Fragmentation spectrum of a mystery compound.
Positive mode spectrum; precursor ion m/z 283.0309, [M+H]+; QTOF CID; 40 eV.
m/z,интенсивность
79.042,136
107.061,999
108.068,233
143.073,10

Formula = C12H11ClN2O2S
Smiles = CN(c1cccnc1)S(=O)(=O)c1ccccc1Cl
